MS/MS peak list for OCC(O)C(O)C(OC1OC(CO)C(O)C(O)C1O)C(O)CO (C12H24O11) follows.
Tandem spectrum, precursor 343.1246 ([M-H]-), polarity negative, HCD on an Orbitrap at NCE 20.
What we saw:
343.1226 51 C12H23O11-
181.0711 7 C6H13O6-
179.0554 71 C6H11O6-
161.0450 18 C6H9O5-
149.0455 5 C5H9O5-
143.0342 13 C6H7O4-
131.0339 6 C5H7O4-
119.0344 41 C4H7O4-
113.0239 18 C5H5O3-
101.0239 28 C4H5O3-
89.0238 100 C3H5O3-
71.0134 20 C3H3O2-
59.0133 19 C2H3O2-
